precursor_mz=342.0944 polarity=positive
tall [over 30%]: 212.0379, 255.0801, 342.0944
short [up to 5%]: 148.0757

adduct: [M+H]+
neutral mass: 341.0868
candidate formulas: C14H19N3O3S2 (+1.0 ppm), C11H12FN7O5 (-3.7 ppm), C14H14ClF2N5O (+4.8 ppm); 41 CHNOPSFCl formulas within 5 ppm
formula: C14H19N3O3S2
groups: amide, sulfonamide, thioether, benzene ring
smiles: CCSC1=NCCN1C(=O)c1ccc(S(=O)(=O)N(C)C)cc1
instrument: Orbitrap ID-X
collision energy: NCE 20%
